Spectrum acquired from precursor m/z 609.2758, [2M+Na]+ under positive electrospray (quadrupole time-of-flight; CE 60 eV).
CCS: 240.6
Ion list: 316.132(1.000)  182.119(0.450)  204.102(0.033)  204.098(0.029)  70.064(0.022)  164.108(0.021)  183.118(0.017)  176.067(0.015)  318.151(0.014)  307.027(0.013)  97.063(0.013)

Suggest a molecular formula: C16H20FNO3. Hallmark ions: 70.064 = pyrrolinium (proline/pyrrolidine immonium). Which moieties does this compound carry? amide; alcohol; benzene ring; pyrrolidine; aryl fluoride. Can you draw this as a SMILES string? O=C(CCCOc1ccccc1F)N1CC(O)C2(CC2)C1.
